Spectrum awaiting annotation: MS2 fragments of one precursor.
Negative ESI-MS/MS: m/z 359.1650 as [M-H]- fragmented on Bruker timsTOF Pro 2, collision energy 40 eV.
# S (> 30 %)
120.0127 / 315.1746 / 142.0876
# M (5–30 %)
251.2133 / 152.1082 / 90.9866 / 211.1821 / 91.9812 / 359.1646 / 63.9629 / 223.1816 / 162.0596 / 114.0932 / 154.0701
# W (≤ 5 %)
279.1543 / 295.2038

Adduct [M-H]- -> M = 359.1650 + 1.0073 = 360.1723 Da
Formula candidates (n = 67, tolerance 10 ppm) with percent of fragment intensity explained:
C16H28N2O5S +1.1 ppm, 92%
C10H29N6O4PS +3.9 ppm, 77%
C14H25FN6O2S -5.8 ppm, 74%
Record: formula C16H28N2O5S; mass accuracy +1.1 ppm; RDBE 4; chosen by fragment support.
So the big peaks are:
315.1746 C15H27N2O3S-, loss of carbon dioxide (CO2)
251.2133 C15H27N2O-, loss of CO4S
211.1821 C12H23N2O-, loss of C4H4O4S
152.1082 C9H14NO-, loss of C7H13NO4S
142.0876 C7H12NO2-, loss of C9H15NO3S
120.0127 C3H6NO2S-, loss of C13H21NO3
91.9812 CH2NO2S-, loss of C15H25NO3
90.9866 C2H3O2S-, loss of C14H24N2O3
63.9629 O2S-, loss of C16H27N2O3
Matched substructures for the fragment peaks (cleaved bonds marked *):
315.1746 *C1(C)CN(C(=O)C(CCCC)N2CCCS2(=O)=O)CC1C
142.0876 *N1CC(C)C(C)(C(=O)O)C1
120.0127 *N1CCCS1(=O)=O
90.9866 *CCS(*)(=O)=O
Hence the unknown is CCCCC(C(=O)N1CC(C)C(C)(C(=O)O)C1)N1CCCS1(=O)=O, corresponding to C16H28N2O5S.
